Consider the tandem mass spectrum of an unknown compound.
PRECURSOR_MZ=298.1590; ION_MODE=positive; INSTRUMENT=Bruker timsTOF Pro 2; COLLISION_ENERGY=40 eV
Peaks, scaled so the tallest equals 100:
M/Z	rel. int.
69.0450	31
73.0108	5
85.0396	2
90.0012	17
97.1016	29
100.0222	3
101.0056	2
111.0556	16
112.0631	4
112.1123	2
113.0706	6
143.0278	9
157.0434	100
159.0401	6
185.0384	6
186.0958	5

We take [M+H]+, so the intact neutral weighs 298.1590 - 1.0073 = 297.1517 Da.
Got 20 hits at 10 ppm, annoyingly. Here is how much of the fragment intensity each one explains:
C14H23N3O2S +2.1 ppm, 98%
C9H18F3N7O -2.6 ppm, 84%
C9H24ClN7S +5.0 ppm, 83%
C11H21F2N3O4 +5.8 ppm, 81%
m/z 73.0108 -> C3H5S+ (from C14H23N3O2S); no match within C9H18F3N7O.
Record: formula C14H23N3O2S; mass accuracy +2.1 ppm; RDBE 5; chosen by fragment support.
Key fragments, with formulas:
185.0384 C7H9N2O2S+, loss of C7H15N
157.0434 C6H9N2OS+, loss of C8H15NO
143.0278 C5H7N2OS+, loss of C9H17NO
113.0706 C5H9N2O+, loss of C9H15NOS
111.0556 C5H7N2O+, loss of C9H17NOS
97.1016 C7H13+, loss of C7H11N3O2S
90.0012 C2H4NOS+, loss of C12H20N2O
73.0108 C3H5S+, loss of C11H19N3O2
69.0450 C3H5N2+, loss of C11H19NO2S
Fragments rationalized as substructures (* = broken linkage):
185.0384 *C(=O)CSC(C)c1nc(C)no1
157.0434 *CSC(C)c1nc(C)no1
143.0278 *SC(C)c1nc(C)no1
113.0706 *C(C)c1nc(C)no1
It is 2-{[1-(3-methyl-1,2,4-oxadiazol-5-yl)ethyl]sulfanyl}-N-(2-methylcyclohexyl)acetamide, C14H23N3O2S; SMILES string Cc1noc(C(C)SCC(=O)NC2CCCCC2C)n1.
